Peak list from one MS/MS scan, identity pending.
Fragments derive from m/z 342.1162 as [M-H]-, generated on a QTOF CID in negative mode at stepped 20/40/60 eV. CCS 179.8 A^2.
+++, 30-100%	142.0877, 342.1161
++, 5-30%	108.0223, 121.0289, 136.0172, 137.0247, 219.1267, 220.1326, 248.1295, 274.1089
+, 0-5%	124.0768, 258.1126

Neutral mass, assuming [M-H]-: 342.1162 + 1.0073 = 343.1235 Da.
Accurate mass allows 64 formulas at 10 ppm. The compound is C16H19F2NO5 (+1.0 ppm, 7 rings plus double bonds).
Peak-by-peak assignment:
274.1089 C15H16NO4-, loss of CH2F2O
248.1295 C14H18NO3-, loss of C2F2O2
220.1326 C13H18NO2-, loss of C3F2O3
219.1267 C13H17NO2-, loss of C3HF2O3
142.0877 C7H12NO2-, loss of C9H6F2O3
137.0247 C7H5O3-, loss of C9H13F2NO2
124.0768 C7H10NO-, loss of C9H8F2O4
121.0289 C7H5O2-, loss of C9H13F2NO3
Cleaved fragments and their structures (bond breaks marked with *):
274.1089 *c1cc2c(cc1CN1CC(C)CC(C(=O)O)C1)OCO2
248.1295 *Oc1cc2c(cc1CN1CC(*)CC(C)C1)OCO2
142.0877 *N1CC(C)CC(C(=O)O)C1
137.0247 *Oc1cc2c(cc1*)OCO2
Match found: C16H19F2NO5 / CC1CC(C(=O)O)CN(Cc2cc3c(cc2OC(F)F)OCO3)C1
